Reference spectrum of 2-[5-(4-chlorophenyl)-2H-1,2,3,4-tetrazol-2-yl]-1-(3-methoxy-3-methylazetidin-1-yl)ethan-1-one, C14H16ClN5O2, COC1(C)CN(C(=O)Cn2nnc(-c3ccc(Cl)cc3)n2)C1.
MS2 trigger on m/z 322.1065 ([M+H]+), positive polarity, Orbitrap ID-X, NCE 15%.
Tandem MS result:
abundant (above 30% of base peak): 85.0644,294.1006
less abundant (5-30%): 45.0333,114.0909,126.0909,128.0701,142.0859,157.0967,167.0368,194.0476,266.1053,322.1042
